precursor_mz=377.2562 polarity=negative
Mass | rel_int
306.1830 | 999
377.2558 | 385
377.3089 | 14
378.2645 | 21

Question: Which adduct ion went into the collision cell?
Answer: [M-H]-
Question: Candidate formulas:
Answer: C20H34N4O3 (+1.0 ppm), C19H38O7 (+4.6 ppm), C20H39FO3S (+8.1 ppm), C16H38N6S2 (+9.4 ppm); 21 CHNOPSFCl formulas within 10 ppm
Question: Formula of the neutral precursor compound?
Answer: C20H34N4O3
Question: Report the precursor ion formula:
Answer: C20H33N4O3-
Question: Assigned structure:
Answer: C1CCCN1C(=O)NCC(=O)NCC1CCC(CNC(=O)C2CC2C)CC1
Question: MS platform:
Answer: Bruker timsTOF Pro 2
Question: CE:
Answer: 20 eV
Question: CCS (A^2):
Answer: 194.4
